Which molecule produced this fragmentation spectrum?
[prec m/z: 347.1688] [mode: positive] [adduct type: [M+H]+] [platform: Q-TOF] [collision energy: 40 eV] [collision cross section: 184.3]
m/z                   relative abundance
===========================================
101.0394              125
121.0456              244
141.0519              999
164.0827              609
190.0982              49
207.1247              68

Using [M+H]+, the arithmetic 347.1688 - 1.0073 gives 346.1615 Da for M.
Taking C18H20F2N4O from the 55 candidates at 10 ppm (+2.9 ppm error, RDBE 10).
Proposed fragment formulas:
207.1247 C10H15N4O+, loss of C8H6F2
190.0982 C10H12N3O+, loss of C8H9F2N
164.0827 C8H10N3O+, loss of C10H11F2N
141.0519 C8H7F2+, loss of C10H14N4O
Identified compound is 2-{4-[1-(2,4-difluorophenyl)ethyl]piperazin-1-yl}pyridine-4-carboxamide; C18H20F2N4O; CC(c1ccc(F)cc1F)N1CCN(c2cc(C(N)=O)ccn2)CC1
No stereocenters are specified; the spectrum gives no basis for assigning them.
